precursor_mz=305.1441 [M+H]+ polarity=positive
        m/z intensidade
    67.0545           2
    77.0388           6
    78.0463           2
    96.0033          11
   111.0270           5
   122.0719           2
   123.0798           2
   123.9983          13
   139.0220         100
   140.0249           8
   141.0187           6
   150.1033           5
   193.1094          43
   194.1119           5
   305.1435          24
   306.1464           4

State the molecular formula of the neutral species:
C15H20N4OS
Calculate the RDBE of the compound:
8
Groups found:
amide, piperidine, thiophene
Output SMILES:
CCc1ccc(C(=O)N2CCC(c3nncn3C)CC2)s1
Instrument:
Bruker timsTOF Pro 2
CE:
stepped 20/40/60 eV
Collision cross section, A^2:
171.9
